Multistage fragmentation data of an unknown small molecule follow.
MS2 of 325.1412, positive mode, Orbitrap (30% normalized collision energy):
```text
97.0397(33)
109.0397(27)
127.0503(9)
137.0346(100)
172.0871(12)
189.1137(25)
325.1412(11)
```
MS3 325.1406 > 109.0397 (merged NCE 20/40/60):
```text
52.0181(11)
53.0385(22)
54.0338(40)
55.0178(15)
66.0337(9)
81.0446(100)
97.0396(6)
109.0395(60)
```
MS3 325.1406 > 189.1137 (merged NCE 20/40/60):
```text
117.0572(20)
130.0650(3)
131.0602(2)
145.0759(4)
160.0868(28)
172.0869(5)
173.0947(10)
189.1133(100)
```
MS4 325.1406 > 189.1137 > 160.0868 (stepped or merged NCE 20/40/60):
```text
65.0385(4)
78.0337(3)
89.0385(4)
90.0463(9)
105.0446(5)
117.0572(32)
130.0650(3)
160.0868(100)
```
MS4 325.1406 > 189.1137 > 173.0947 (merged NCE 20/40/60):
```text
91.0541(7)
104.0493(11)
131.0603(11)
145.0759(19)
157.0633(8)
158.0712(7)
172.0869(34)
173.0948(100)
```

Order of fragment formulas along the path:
C16H17N6O2+ -(C11H12N4O)-> C5H5N2O+
C16H17N6O2+ -(C6H4N2O2)-> C10H13N4+ -(CH3N)-> C9H10N3+
C16H17N6O2+ -(C6H4N2O2)-> C10H13N4+ -(H2N)-> C10H11N3+
Adduct	[M+H]+
Formula	C16H16N6O2
Smiles	C(C(=O)NCc1cncc(-c2ccnn2C)c1)n1ncccc1=O
